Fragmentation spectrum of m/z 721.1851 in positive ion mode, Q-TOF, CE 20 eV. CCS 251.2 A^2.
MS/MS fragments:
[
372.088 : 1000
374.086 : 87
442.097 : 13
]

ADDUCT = [2M+Na]+
FORMULA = C17H19NO5S
PRECURSOR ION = C34H38N2NaO10S2+
